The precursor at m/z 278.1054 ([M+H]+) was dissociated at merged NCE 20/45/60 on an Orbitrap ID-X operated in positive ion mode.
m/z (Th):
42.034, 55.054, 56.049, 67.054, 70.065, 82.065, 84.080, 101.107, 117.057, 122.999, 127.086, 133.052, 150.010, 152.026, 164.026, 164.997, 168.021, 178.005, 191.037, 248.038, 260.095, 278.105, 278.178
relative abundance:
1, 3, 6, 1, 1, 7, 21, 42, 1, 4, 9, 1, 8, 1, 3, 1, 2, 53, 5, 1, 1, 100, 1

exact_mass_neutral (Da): 277.0982. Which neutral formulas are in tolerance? C14H16ClN3O (-0.2 ppm), C7H15F4N5S (-1.1 ppm), C6H18Cl2FN7 (-1.3 ppm), C10H17FN3O3P (-3.7 ppm), C12H20FNOS2 (+3.9 ppm); 12 CHNOPSFCl formulas within 5 ppm. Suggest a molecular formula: C14H16ClN3O. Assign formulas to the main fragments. 178.005 C9H5ClNO+; 101.107 C5H13N2+; 84.080 C5H10N+. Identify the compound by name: 5-Chloro-N-(pyrrolidin-3-ylmethyl)-1H-indole-2-carboxamide. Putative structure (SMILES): O=C(NCC1CCNC1)c1cc2cc(Cl)ccc2[nH]1.
